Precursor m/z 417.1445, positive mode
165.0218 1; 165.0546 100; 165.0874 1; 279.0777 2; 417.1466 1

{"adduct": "[M+H]+", "candidate_formulas": "C24H20N2O5 (0.0 ppm), C17H26ClN4O4P (-1.9 ppm), C12H23F2N6O6P (-3.0 ppm), C15H19F3N8OS (+4.2 ppm); 102 CHNOPSFCl formulas within 5 ppm", "formula": "C24H20N2O5", "fragments": "165.0546 C9H9O3+", "smiles": "COc1ccc(OC)c(C(=O)c2oc3cc(NC(=O)c4ccccn4)ccc3c2C)c1", "instrument": "Orbitrap ID-X", "collision_energy": "NCE 30%"}
